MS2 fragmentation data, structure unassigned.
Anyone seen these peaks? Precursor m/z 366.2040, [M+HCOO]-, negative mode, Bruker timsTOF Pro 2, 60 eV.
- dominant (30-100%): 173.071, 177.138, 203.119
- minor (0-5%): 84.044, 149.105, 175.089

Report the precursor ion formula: C18H28N3O5-
Give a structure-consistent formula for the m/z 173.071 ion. C10H9N2O-
Elemental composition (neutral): C17H27N3O3
Best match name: 2-[2-(butan-2-yl)-4,6-dimethylpyrimidin-5-yl]-1-[4-hydroxy-2-(hydroxymethyl)pyrrolidin-1-yl]ethan-1-one
Give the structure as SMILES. CCC(C)c1nc(C)c(CC(=O)N2CC(O)CC2CO)c(C)n1
